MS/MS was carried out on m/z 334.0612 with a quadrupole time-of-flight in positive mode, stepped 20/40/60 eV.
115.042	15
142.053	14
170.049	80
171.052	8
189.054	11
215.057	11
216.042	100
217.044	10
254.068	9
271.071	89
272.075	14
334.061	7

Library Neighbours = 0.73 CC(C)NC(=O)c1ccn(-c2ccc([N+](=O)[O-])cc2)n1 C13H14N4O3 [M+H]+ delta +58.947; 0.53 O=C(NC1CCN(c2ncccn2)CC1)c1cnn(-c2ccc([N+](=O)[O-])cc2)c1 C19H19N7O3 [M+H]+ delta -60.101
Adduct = [M+H]+
Formula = C13H11N5O4S
Name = 3-(methanesulfinylmethyl)-5-[1-(3-nitrophenyl)-1H-pyrazol-3-yl]-1,2,4-oxadiazole
Smiles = CS(=O)Cc1noc(-c2ccn(-c3cccc([N+](=O)[O-])c3)n2)n1
